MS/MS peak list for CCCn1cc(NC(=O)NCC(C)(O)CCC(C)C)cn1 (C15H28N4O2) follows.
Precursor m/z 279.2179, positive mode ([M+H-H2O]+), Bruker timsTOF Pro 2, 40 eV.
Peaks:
Less abundant (5-30%) at m/z 164.0486 211.0992.
Abundant (30-100%) at m/z 69.0692 [C5H9+] 82.0400 [C3H4N3+] 82.0655 [C5H8N+] 110.0349 [C4H4N3O+] 128.1427 [C8H18N+].
CCS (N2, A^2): 179.8
